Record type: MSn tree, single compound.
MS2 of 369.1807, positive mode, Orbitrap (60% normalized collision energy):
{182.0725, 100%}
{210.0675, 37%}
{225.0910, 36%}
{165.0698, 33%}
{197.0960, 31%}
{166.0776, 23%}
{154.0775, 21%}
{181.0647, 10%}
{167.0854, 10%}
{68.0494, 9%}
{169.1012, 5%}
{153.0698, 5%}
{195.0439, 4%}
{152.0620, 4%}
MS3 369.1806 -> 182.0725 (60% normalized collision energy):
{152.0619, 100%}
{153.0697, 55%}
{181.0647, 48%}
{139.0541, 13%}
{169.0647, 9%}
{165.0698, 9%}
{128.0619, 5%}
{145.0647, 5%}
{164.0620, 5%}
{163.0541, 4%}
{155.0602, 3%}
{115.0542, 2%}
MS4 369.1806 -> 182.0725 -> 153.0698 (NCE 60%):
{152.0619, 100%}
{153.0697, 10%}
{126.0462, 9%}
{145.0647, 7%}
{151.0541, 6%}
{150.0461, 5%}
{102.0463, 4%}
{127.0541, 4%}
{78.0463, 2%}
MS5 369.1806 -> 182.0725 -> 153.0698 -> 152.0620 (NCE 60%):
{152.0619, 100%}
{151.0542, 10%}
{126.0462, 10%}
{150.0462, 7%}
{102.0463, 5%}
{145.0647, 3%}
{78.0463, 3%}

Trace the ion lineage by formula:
C21H25N2O4+ -(C8H15N2O3)-> C13H10O+ -(CHO)-> C12H9+ -(H)-> C12H8+
Adduct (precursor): [M+H]+. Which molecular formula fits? C21H24N2O4. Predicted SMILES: COc1ccc(-c2ccccc2C)c(C(=O)N2CC(O)C(CC(N)=O)C2)c1.
